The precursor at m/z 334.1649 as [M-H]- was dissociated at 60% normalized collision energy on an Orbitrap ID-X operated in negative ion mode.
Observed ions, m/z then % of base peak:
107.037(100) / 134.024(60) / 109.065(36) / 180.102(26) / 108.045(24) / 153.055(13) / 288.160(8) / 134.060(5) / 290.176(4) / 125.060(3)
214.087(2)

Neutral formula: C18H25NO5. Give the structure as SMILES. CCOCCOc1cccc(NC(=O)C2CCCCC2C(=O)O)c1.
